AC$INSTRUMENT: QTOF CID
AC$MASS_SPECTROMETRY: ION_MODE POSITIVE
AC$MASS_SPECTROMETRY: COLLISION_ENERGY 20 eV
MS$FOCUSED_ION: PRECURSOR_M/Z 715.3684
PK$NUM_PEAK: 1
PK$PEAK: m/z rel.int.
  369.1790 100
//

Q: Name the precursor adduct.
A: [2M+Na]+
Q: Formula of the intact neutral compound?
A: C19H26N2O4
Q: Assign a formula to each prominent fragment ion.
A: 369.1790 C19H26N2NaO4+
